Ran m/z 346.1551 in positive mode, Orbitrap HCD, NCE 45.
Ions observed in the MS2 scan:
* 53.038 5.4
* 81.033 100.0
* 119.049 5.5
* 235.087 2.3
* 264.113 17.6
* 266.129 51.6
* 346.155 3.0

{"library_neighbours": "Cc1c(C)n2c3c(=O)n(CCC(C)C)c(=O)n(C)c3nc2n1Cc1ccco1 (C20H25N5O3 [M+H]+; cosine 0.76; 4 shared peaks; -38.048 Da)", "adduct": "[M+H]+", "candidate_formulas": "C12H21FN7O2P (0.0 ppm), C21H19N3O2 (+0.3 ppm), C13H21ClFN7O (-0.6 ppm), C13H23N5O4S (+2.2 ppm); 28 CHNOPSFCl formulas within 5 ppm", "formula": "C21H19N3O2", "groups": "methoxy; benzene ring; furan; pyrimidine", "name": "N-[(FURAN-2-YL)METHYL]-2-(4-METHOXYPHENYL)-N-METHYLQUINAZOLIN-4-AMINE", "smiles": "c1cc(OC)ccc1-c1nc(N(C)Cc2ccco2)c2ccccc2n1"}
